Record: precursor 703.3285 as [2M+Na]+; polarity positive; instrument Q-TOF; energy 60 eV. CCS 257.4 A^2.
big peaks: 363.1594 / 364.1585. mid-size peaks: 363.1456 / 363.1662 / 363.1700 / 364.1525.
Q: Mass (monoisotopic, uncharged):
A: 340.1699
Q: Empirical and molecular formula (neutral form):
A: C19H21FN4O
Q: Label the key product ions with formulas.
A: 363.1594 C19H21FN4NaO+
